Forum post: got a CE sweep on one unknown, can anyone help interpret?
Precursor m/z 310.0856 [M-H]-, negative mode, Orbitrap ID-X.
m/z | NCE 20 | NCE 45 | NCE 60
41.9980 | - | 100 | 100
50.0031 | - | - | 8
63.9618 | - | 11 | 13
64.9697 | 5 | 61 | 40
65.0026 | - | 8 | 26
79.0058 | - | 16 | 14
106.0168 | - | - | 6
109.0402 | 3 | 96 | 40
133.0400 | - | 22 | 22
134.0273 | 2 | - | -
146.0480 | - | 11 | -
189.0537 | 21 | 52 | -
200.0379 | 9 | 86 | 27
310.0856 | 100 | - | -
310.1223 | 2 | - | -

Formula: C13H17N3O4S
Name: 5-(5-CYCLOPROPYL-1,3,4-OXADIAZOL-2-YL)-N-(2-METHYLPROPYL)FURAN-2-SULFONAMIDE
Smiles: CC(C)CNS(=O)(=O)c1ccc(-c2nnc(C3CC3)o2)o1
